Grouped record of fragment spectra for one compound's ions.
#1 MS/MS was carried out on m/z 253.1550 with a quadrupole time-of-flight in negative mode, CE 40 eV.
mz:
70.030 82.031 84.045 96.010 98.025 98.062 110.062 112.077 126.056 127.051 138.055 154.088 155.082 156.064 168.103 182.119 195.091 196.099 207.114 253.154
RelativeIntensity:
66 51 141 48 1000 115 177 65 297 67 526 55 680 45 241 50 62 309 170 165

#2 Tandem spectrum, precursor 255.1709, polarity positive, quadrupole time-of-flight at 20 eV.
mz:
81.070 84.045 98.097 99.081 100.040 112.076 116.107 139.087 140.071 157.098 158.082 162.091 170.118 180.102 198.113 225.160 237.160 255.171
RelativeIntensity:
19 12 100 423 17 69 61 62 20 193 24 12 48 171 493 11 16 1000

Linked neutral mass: 254.1623 from 253.1550 as [M-H]-, 254.1636 from 255.1709 as [M+H]+
Best-fit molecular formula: C13H22N2O3
Major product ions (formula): from the [M-H]- precursor, 196.099 C10H14NO3-, 155.082 C7H11N2O2-, 138.055 C7H8NO2-, 126.056 C6H8NO2-, 98.025 C4H4NO2-
What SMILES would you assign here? O=C(NC1(C)CCOC1C)C1CC(=O)N(CC)C1
